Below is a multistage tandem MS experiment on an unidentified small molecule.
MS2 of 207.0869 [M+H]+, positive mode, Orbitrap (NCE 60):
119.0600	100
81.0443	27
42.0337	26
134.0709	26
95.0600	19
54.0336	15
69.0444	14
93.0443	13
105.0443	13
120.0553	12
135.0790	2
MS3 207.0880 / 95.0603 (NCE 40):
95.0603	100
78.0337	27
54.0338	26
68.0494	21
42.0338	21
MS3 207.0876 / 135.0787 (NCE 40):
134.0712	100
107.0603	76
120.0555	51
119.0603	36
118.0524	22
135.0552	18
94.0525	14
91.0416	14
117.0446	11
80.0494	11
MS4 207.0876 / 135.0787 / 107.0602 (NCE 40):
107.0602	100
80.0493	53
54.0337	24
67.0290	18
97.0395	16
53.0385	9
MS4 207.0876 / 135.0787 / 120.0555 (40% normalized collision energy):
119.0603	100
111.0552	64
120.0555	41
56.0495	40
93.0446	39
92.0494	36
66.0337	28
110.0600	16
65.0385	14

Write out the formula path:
C9H11N4O2+, minus C4H4N2O2 gives C5H7N2+
- What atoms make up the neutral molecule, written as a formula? C9H10N4O2
- Elucidated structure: Cc1nn(C)c(-n2cccn2)c1C(=O)O
